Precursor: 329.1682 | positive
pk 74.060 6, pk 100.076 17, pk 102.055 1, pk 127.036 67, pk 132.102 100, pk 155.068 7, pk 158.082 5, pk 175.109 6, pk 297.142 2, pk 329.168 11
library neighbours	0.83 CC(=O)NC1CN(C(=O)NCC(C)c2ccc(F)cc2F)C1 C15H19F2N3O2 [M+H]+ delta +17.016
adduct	[M+H]+
candidate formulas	C11H20N8O4 (+0.5 ppm), C16H22F2N2O3 (+3.3 ppm), C11H21ClN10 (-9.1 ppm); 43 CHNOPSFCl formulas within 10 ppm
formula	C16H22F2N2O3
smiles	O(C)CC1CN(C(=O)NC(CC)c2ccc(F)cc2F)CCO1
instrument	Bruker timsTOF Pro 2
collision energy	20/40/60 eV combined
ccs	171.3
